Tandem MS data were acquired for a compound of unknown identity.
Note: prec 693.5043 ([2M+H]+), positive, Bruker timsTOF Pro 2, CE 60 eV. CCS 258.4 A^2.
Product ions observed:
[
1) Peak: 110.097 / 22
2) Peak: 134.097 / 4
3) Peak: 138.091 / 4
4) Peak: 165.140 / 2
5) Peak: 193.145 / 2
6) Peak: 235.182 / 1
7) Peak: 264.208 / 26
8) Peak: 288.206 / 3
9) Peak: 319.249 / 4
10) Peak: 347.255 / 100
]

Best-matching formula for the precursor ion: C36H61N12O2+
Determine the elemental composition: C18H30N6O
RDB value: 7
Any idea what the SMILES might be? c1nnn(C)c1CN1CC(NC(=O)C23CCCN(CC2)C3)CCC1C
Proper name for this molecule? N-{6-methyl-1-[(1-methyl-1H-1,2,3-triazol-5-yl)methyl]piperidin-3-yl}-1-azabicyclo[3.2.1]octane-5-carboxamide
